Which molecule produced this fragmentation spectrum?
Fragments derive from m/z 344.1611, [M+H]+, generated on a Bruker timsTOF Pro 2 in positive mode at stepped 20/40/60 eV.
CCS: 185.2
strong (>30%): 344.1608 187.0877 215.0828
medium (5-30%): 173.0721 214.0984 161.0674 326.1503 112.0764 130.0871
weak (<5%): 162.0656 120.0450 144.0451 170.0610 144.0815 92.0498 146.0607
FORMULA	C18H21N3O4
SMILES	O=C(CCCc1nc2ccccc2c(=O)[nH]1)NC1CCC(C(=O)O)C1
